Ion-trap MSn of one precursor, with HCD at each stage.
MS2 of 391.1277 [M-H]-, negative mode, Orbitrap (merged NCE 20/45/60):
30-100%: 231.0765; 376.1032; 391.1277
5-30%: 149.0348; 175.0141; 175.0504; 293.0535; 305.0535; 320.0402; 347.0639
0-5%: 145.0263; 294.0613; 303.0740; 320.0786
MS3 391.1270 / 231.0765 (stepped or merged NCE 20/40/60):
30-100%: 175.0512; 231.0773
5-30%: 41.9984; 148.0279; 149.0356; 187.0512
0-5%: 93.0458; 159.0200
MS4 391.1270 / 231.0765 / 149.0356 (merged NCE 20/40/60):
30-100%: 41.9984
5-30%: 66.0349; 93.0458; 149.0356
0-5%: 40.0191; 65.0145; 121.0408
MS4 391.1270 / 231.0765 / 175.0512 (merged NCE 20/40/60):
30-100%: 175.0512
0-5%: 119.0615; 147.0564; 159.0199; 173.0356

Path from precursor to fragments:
C20H18F3N2O3-, minus C8H7F3 gives C12H11N2O3-, minus C3H4O gives C9H7N2O2-
formula: C20H19F3N2O3
smiles: C1CCC(=O)N(c2cc(NC(=O)c3cccc(C(F)(F)F)c3)ccc2OC)C1
